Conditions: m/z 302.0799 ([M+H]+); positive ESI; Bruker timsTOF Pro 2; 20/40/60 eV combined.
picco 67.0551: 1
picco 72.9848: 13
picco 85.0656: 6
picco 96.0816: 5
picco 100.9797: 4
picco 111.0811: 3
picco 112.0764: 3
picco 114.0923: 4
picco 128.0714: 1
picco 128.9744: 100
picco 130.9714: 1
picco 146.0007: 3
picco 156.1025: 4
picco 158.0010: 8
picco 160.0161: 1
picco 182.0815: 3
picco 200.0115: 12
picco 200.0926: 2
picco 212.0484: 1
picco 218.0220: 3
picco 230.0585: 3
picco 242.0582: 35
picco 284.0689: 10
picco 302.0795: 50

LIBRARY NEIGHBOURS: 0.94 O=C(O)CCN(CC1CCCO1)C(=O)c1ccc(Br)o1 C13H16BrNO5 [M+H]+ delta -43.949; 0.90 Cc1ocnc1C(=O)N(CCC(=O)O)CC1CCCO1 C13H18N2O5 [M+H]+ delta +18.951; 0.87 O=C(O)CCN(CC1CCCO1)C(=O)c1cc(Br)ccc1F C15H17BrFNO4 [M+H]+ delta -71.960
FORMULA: C13H16ClNO5
FRAGMENTS: 242.0582 C11H13ClNO3+; 128.9744 C5H2ClO2+; 72.9848 C3H2Cl+
SMILES: O=C(O)CCN(CC1CCCO1)C(=O)c1ccc(Cl)o1
